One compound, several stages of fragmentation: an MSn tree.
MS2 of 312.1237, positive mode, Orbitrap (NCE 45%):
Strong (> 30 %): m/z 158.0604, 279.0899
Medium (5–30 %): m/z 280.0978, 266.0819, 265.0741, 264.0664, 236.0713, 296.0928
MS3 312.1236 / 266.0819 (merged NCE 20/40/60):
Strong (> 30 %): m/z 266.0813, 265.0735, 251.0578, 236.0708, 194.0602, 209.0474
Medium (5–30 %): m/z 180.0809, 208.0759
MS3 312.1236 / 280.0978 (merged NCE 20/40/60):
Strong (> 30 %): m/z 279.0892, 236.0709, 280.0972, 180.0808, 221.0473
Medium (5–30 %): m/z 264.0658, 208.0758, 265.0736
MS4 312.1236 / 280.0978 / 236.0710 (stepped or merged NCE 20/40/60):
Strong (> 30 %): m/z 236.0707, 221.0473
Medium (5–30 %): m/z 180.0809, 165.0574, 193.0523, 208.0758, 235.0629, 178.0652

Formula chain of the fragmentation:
C18H18NO4+, minus C2H6O gives C16H12NO3+
C18H18NO4+, minus CH4O gives C17H14NO3+, minus C2H4O gives C15H10NO2+
Adduct:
[M+H]+
Assigned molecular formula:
C18H17NO4
Q: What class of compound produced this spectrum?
Organoheterocyclic compounds > Indoles and derivatives > Indolines
Which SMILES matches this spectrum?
c1ccc2c(c1)NC(=O)C2=Cc1c(OC)cc(OC)cc1OC
